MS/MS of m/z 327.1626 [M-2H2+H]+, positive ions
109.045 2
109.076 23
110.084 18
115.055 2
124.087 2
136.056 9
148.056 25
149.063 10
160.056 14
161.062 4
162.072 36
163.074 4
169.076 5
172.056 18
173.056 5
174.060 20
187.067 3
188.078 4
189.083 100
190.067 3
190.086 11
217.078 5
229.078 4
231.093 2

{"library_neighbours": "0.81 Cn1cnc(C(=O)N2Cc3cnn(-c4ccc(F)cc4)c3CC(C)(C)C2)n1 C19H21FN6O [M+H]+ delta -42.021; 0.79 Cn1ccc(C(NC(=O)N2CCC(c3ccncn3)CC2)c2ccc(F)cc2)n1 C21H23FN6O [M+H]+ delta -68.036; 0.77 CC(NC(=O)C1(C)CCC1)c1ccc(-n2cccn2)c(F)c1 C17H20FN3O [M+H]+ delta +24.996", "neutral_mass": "330.1856", "candidate_formulas": "C17H28ClFN2O (-2.4 ppm), C10H22N10O3 (-3.1 ppm), C18H23FN4O (+3.1 ppm), C11H20F2N10 (+7.8 ppm); 28 CHNOPSFCl formulas within 10 ppm", "formula": "C18H23FN4O", "smiles": "CCc1nn(C)cc1NC1CCCN(c2ccc(F)cc2C)C1=O", "instrument": "Bruker timsTOF Pro 2", "collision_energy": "40 eV", "ccs": "179.0"}
